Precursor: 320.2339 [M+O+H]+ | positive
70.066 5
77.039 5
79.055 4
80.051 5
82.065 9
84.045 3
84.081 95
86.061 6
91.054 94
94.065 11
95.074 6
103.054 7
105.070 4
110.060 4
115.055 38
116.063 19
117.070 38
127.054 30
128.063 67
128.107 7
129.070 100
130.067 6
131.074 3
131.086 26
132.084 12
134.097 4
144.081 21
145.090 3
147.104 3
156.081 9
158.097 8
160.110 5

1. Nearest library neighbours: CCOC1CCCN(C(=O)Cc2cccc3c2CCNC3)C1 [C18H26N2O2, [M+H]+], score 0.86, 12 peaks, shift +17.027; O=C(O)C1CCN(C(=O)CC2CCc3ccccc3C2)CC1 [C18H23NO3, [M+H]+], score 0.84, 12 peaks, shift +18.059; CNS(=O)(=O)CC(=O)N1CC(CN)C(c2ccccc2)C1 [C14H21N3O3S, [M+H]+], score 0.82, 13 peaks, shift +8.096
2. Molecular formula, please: C18H29N3O
3. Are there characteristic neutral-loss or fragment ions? 91.054 = benzyl/tropylium
4. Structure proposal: CN(CC(O)CN1CC(CN)C(c2ccccc2)C1)C1CC1
5. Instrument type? Bruker timsTOF Pro 2
6. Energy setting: 60 eV
